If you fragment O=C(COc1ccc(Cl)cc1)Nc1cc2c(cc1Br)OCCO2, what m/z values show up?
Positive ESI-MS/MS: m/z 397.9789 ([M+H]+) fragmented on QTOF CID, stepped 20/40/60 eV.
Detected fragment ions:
95.038 51, 113.016 60, 135.031 49, 136.041 114, 150.052 51, 151.063 90, 164.071 999, 192.066 307, 291.064 49, 319.061 599, 397.976 67
